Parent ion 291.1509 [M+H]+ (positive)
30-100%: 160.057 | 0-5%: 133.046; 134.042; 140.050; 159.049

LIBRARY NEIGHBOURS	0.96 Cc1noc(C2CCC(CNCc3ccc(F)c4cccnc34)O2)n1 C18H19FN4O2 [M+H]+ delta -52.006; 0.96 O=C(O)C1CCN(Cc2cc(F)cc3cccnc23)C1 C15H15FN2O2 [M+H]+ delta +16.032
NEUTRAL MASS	290.1431
CANDIDATE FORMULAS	C9H19FN8S (-0.4 ppm), C16H19FN2O2 (+2.0 ppm), C15H24ClFO2 (-4.4 ppm); 19 CHNOPSFCl formulas within 10 ppm
FORMULA	C16H19FN2O2
FRAGMENTS	160.057 C10H7FN+
RDBE	8
SMILES	COC1CC(CO)N(Cc2cc(F)cc3cccnc23)C1
INSTRUMENT	Bruker timsTOF Pro 2
COLLISION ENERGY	40 eV
CCS	161.9
